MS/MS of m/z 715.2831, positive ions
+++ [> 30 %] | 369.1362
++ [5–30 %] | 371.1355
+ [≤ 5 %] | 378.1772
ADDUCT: [2M+Na]+
NEUTRAL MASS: 346.1463
FORMULA: C17H22N4O2S
INSTRUMENT: Bruker timsTOF Pro 2
COLLISION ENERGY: 40 eV
CCS: 263.1
